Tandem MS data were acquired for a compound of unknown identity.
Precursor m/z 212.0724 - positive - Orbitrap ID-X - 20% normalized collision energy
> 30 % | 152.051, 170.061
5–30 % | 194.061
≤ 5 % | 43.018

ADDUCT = [M+H]+
NEUTRAL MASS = 211.0645
FRAGMENTS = 194.061 C10H9FNO2+, 170.061 C8H9FNO2+, 152.051 C8H7FNO+
NEUTRAL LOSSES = H2O (water) to 194.061; C2H2O (ketene) to 170.061
FORMULA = C10H10FNO3
GROUPS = carboxylic acid; amide; benzene ring; aryl fluoride
SMILES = CC(=O)N(C)c1c(F)cccc1C(=O)O
